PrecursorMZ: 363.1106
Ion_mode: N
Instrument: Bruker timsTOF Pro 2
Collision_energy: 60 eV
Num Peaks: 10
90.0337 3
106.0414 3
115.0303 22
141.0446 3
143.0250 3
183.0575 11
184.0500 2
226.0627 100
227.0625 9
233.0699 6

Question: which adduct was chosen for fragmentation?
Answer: [M-H]-
Question: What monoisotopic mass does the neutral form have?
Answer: 364.1172
Question: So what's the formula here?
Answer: C19H16N4O4
Question: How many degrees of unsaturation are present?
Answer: 14
Question: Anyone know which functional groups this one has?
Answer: amide, nitro, benzene ring, pyrimidine
Question: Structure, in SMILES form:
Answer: N(C(=O)c1cccc(C)c1[N+](=O)[O-])c1cccc(-c2nc(C)cc(=O)[nH]2)c1
Question: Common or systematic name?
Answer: 3-methyl-N-[3-(4-methyl-6-oxo-1,6-dihydropyrimidin-2-yl)phenyl]-2-nitrobenzamide
